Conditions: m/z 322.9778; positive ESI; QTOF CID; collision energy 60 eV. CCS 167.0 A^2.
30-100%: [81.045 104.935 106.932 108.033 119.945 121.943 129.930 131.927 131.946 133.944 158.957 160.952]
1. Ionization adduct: [M+H]+
2. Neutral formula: C11H7BrN4O3
3. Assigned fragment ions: 158.957 C4H4BrN2+, 108.033 C5H4N2O+, 81.045 C4H5N2+
4. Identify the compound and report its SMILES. O=c1c(Br)cncn1Cc1nc(-c2ccco2)no1
